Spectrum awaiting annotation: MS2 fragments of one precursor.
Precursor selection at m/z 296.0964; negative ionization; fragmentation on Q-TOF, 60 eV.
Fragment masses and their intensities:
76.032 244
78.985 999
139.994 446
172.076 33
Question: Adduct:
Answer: [M-H]-
Question: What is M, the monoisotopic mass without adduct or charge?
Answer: 297.1035
Question: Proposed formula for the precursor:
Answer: C14H18NO4S-
Question: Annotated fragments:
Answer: 172.076 C11H10NO-, 139.994 C6H4O2S-, 78.985 CH3O2S-, 76.032 C6H4-
Question: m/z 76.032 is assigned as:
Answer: C6H4-
Question: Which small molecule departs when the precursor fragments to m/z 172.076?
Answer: C3H8O3S
Question: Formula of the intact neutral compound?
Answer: C14H19NO4S
Question: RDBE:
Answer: 6
Question: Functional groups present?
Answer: amide; sulfone; benzene ring
Question: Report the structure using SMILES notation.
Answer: C1COC(C)C1(C)NC(=O)c1ccc(S(C)(=O)=O)cc1
Question: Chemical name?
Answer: N-(2,3-dimethyloxolan-3-yl)-4-methanesulfonylbenzamide
